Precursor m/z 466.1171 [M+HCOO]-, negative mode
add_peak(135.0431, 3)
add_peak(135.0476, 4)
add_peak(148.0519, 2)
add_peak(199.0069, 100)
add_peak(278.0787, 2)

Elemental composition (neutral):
C20H23NO7S
Q: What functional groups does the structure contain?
amide, sulfone, methoxy, benzene ring
Proposed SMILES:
COc1ccc(OC)c(CNC(=O)CCS(=O)(=O)c2ccc3c(c2)OCCO3)c1
MS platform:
Bruker timsTOF Pro 2
Collision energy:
40 eV
CCS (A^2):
201.5
